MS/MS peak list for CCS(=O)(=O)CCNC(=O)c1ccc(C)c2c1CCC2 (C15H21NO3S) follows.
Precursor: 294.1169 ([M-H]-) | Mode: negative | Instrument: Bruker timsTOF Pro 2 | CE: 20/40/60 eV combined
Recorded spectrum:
63.9636 36 O2S-
78.9869 15 CH3O2S-
93.0026 100 C2H5O2S-
174.0919 8 C11H12NO-
174.0961 4
266.0858 2 C13H16NO3S-
294.1169 13 C15H20NO3S-
